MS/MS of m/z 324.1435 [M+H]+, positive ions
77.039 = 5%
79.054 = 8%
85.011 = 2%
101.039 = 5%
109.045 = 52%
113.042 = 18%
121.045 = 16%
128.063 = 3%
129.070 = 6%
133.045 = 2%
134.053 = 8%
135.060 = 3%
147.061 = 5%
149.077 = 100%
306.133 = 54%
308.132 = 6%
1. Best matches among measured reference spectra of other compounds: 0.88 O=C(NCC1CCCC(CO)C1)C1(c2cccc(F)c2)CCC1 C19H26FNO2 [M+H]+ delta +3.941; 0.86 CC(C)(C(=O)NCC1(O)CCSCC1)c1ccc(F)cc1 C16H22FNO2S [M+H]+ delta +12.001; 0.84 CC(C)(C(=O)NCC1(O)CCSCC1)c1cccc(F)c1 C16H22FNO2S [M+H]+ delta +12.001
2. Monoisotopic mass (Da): 323.1355
3. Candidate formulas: C17H22FNO2S (+2.2 ppm), C17H25NOS2 (-4.7 ppm), C17H19F2NO3 (+9.0 ppm); 37 CHNOPSFCl formulas within 10 ppm
4. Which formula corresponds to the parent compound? C17H22FNO2S
5. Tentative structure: C1CSCCC1(O)CNC(=O)C1(c2cccc(F)c2)CCC1
6. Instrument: Bruker timsTOF Pro 2
7. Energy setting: stepped 20/40/60 eV
8. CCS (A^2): 176.0
